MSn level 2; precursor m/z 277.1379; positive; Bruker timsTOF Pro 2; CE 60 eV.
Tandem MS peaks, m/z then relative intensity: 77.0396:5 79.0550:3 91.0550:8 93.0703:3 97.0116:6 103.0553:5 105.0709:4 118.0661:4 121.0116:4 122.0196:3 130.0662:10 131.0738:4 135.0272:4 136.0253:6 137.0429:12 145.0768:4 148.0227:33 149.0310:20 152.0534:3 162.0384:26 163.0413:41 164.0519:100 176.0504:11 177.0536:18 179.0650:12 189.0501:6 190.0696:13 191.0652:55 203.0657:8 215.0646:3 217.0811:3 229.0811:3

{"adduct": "[M+H]+", "formula": "C15H20N2OS", "smiles": "Cc1ccc2sc(N3CCC(CO)CC3)nc2c1C"}
